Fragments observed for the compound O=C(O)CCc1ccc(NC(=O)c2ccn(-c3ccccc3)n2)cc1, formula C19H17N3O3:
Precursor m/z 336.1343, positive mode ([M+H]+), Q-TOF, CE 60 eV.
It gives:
pico 77.040 intens. 11 C6H5+
pico 89.039 intens. 26 C7H5+
pico 106.066 intens. 3 C7H8N+
pico 115.042 intens. 5 C8H5N+
pico 116.050 intens. 100 C8H6N+
pico 142.053 intens. 57 C9H6N2+
pico 171.056 intens. 71 C10H7N2O+
CCS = 188.3
